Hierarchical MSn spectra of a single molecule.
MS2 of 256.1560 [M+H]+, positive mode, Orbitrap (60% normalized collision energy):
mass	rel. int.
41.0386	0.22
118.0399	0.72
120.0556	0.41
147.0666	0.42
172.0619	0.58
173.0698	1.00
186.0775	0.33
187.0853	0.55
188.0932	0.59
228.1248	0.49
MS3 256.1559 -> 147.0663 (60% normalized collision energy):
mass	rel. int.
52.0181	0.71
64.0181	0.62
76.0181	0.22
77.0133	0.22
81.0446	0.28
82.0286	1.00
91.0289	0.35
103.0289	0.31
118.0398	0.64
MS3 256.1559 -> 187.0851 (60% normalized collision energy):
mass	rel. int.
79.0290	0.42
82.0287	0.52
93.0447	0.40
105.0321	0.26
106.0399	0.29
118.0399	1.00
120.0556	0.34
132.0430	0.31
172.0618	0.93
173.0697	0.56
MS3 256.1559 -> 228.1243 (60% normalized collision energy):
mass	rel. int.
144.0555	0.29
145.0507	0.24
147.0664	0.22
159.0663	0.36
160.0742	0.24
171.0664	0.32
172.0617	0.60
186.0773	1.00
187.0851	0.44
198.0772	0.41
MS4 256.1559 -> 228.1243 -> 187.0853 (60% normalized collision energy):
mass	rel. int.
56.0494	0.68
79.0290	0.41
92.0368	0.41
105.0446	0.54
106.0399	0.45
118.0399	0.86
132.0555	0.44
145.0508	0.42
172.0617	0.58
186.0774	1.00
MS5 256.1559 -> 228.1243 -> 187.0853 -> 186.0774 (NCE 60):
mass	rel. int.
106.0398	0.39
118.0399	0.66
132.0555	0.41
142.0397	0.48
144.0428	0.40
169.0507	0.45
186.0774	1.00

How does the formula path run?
C14H18N5+ -(C5H9)-> C9H9N5+
C14H18N5+ -(C2H4)-> C12H14N5+ -(C3H5)-> C9H9N5+ -(H)-> C9H8N5+
Q: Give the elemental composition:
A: C14H17N5
Q: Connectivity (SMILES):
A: Cc1nn(C)c2nc(NCC3CCC3)c(C#N)cc12
